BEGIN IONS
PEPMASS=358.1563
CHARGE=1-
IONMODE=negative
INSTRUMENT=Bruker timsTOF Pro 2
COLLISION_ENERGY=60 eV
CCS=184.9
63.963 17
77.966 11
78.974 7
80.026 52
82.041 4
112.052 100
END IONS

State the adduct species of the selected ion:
[M-H]-
Assigned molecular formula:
C14H25N5O4S
Structure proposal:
COCc1nc2n(n1)CCCC2NS(=O)(=O)N1CC(C)OC(C)C1
